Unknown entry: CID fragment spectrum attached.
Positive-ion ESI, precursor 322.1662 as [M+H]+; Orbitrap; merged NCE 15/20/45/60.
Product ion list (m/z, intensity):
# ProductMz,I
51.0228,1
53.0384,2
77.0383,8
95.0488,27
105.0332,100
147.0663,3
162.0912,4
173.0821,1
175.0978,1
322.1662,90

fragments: 105.0332 C7H5O+, 95.0488 C6H7O+, 77.0383 C6H5+
formula: C18H19N5O
groups: amide; aniline nitrogen; benzene ring; pyrimidine
smiles: O=C(c1ccccc1)N1CCCN(c2ncnc3[nH]ccc23)CC1
